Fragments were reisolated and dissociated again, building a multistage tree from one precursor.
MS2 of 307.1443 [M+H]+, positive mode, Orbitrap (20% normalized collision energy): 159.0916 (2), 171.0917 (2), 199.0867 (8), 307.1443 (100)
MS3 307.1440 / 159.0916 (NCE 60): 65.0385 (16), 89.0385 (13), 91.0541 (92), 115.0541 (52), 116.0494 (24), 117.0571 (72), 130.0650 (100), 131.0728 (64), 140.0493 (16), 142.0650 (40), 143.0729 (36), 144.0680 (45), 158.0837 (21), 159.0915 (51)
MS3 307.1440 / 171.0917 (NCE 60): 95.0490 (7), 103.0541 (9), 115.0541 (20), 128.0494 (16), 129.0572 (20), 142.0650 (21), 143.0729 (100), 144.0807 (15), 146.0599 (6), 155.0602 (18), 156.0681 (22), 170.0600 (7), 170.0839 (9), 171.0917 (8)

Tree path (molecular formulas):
C19H19N2O2+, minus C9H8O2 gives C10H11N2+
C19H19N2O2+, minus C8H8O2 gives C11H11N2+
Formula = C19H18N2O2
Smiles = Cc1cccc(OCC(=O)Nc2cccc3nc(C)ccc23)c1
